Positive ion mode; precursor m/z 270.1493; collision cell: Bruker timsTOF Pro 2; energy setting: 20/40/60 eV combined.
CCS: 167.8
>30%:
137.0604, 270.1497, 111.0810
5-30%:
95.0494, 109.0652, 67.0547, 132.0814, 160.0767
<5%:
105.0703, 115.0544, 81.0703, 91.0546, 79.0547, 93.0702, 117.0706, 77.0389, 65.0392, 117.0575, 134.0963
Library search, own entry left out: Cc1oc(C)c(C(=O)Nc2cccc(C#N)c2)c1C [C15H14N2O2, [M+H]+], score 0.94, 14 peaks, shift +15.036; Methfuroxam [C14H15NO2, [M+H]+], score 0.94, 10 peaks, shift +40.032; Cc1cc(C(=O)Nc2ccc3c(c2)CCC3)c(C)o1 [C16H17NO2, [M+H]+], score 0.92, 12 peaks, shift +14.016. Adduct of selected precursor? [M+H]+. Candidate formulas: C17H19NO2 (+1.7 ppm), C12H20ClN5 (+4.8 ppm), C9H24ClN5S (-7.7 ppm); 17 CHNOPSFCl formulas within 10 ppm. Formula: C17H19NO2. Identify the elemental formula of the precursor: C17H20NO2+. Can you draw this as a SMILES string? Cc1oc(C)c(C(=O)Nc2ccc3c(c2)CCC3)c1C.
